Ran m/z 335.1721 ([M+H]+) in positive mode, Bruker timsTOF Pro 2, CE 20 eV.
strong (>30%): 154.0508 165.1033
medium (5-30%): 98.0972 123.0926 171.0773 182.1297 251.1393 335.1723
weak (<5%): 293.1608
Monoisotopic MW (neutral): 334.1641. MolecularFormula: C16H22N4O4. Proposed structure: C1(=O)CCC(=O)N1CCC(=O)NC1(c2noc(C)n2)CCCCC1.
